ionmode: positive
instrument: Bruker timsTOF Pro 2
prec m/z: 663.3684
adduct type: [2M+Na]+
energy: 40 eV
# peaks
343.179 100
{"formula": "C18H25FN2O2", "precursor_ion": "C36H50F2N4NaO4+"}
